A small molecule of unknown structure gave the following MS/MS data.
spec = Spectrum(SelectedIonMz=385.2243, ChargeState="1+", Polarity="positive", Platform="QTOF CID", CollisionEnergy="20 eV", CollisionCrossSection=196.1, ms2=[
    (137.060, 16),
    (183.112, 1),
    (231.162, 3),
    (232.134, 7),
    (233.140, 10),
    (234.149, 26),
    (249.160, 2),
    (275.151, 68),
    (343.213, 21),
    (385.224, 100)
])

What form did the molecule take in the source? [M+H]+. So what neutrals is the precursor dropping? C2H2O (ketene) to 343.213. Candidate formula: C21H28N4O3. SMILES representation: CCc1oc(C(=O)N2CCCC(N(Cc3cncnc3)C(C)=O)CC2)cc1C.
